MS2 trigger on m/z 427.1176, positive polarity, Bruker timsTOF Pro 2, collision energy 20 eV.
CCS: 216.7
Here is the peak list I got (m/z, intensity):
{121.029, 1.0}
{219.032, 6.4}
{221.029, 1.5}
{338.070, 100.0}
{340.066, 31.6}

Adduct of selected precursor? [M+H]+. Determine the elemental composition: C21H19ClN4O4. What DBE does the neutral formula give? 14. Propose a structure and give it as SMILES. COC(=O)CNC(=O)c1ccc(NC(=O)c2cnn(-c3cccc(Cl)c3)c2C)cc1.
